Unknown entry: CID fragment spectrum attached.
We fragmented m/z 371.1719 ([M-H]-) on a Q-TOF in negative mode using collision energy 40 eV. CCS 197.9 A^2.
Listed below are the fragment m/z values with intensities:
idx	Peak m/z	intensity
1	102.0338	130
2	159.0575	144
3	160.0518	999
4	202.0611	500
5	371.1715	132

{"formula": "C19H24N4O4", "smiles": "COC(=O)N1CCC(C(C)NC(=O)c2ccccc2-c2nnc(C)o2)CC1"}
